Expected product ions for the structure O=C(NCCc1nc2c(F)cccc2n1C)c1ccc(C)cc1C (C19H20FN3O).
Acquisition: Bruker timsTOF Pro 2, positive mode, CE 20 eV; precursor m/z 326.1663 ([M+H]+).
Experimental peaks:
105.071|2 133.066|75[C9H9O+] 177.083|88[C10H10FN2+]
308.157|11[C19H19FN3+] 326.167|100[C19H21FN3O+]
Collision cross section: 179.3
